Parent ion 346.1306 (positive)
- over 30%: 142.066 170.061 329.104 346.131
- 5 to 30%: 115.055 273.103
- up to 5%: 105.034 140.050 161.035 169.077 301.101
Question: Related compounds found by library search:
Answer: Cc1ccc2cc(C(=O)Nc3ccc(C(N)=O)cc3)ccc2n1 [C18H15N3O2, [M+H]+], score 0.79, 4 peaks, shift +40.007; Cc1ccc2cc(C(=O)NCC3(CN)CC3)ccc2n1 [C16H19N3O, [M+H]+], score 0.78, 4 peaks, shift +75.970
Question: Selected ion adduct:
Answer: [M+H]+
Question: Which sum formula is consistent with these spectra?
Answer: C19H15N5O2
Question: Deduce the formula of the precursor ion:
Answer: C19H16N5O2+
Question: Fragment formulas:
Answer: 329.104 C19H13N4O2+; 170.061 C11H8NO+; 142.066 C10H8N+
Question: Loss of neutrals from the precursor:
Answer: H3N (ammonia) to 329.104
Question: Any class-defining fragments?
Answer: 105.034 = benzoyl
Question: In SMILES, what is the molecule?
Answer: Cc1ccc2cc(C(=O)Nc3ccc4[nH]nc(C(N)=O)c4c3)ccc2n1
Question: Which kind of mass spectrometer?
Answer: Bruker timsTOF Pro 2
Question: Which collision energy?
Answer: 20/40/60 eV combined
Question: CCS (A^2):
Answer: 177.4
